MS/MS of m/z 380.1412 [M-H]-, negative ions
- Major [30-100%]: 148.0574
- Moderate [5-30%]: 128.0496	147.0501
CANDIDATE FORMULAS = C21H20FN3O3 (-1.0 ppm), C22H24NO3P (-2.4 ppm), C14H20FN9OS (-2.8 ppm), C17H24FN5S2 (+7.2 ppm); 96 CHNOPSFCl formulas within 10 ppm
FORMULA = C21H20FN3O3
SMILES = c1cc2[nH]c(C(=O)NC(C)c3cccc(N4CCOC4=O)c3)cc2c(C)c1F
NAME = 5-fluoro-4-methyl-N-{1-[3-(2-oxo-1,3-oxazolidin-3-yl)phenyl]ethyl}-1H-indole-2-carboxamide
INSTRUMENT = Bruker timsTOF Pro 2
COLLISION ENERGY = 60 eV
CCS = 203.4
